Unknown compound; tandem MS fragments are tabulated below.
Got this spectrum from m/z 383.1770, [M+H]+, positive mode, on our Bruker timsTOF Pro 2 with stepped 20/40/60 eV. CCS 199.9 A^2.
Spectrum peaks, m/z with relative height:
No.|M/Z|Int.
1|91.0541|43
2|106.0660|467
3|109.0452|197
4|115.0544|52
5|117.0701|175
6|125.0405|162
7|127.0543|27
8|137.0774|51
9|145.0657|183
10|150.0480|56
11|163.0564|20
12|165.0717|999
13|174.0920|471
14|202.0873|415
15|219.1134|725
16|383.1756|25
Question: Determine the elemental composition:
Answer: C22H23FN2O3
Question: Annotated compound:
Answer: N-(4-{[(9-fluoro-2,3,4,5-tetrahydro-1-benzoxepin-5-yl)carbamoyl]methyl}phenyl)cyclopropanecarboxamide
Question: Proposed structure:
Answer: O=C(Nc1ccc(CC(=O)NC2CCCOc3c(F)cccc32)cc1)C1CC1
